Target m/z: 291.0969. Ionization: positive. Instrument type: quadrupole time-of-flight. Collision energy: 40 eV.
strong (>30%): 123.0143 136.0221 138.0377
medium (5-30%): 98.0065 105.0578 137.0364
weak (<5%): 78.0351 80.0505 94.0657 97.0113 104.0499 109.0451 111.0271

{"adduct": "[M+H]+", "formula": "C15H15FN2OS", "smiles": "Cc1ccc(F)c(C(=O)NC(c2nccs2)C2CC2)c1"}
